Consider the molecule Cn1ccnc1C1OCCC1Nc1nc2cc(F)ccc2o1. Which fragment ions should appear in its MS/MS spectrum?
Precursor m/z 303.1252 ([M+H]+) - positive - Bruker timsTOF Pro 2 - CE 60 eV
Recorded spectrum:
strong (>30%): 83.061 95.061 107.061 109.040 118.053 121.076 123.092 133.077 151.087
medium (5-30%): 78.034 81.045 83.029 106.053 109.076 111.024 119.060 123.056 132.069 165.047 173.083
Ion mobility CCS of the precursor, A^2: 165.6
